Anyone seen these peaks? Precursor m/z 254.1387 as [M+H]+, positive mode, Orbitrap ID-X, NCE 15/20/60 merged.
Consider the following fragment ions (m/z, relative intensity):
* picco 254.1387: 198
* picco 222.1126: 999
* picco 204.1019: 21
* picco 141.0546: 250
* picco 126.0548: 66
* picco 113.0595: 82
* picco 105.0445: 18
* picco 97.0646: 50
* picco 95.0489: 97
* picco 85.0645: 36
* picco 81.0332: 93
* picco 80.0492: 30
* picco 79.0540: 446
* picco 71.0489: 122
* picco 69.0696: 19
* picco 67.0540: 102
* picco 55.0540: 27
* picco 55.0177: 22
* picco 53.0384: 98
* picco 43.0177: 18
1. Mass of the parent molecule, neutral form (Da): 253.1314
2. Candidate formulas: C13H19NO4 (+0.1 ppm), C8H20ClN5O2 (+3.4 ppm), C10H20FNO5 (-4.5 ppm); 5 CHNOPSFCl formulas within 5 ppm
3. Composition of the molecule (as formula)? C13H19NO4
4. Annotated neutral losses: CH4O (methanol) to 222.1126
5. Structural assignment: COC(=O)C1CCC1C(=O)NC1CC2CCC1O2
6. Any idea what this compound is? methyl 2-({7-oxabicyclo[2.2.1]heptan-2-yl}carbamoyl)cyclobutane-1-carboxylate
